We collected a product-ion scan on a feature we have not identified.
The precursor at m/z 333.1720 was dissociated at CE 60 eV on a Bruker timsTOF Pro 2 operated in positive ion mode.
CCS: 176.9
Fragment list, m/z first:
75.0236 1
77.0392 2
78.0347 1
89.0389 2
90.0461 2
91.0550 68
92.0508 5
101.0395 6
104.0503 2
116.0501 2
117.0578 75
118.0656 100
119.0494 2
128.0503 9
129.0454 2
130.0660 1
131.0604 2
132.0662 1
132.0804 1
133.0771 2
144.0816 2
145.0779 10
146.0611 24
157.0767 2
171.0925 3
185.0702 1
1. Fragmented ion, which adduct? [M+H]+
2. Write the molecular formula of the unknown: C20H20N4O
3. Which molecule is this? 2-{4-[(1R,2R)-2-(pyridin-3-yl)cyclopropanecarbonyl]piperazin-1-yl}benzonitrile
4. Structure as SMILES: N#Cc1ccccc1N1CCN(C(=O)C2CC2c2cccnc2)CC1
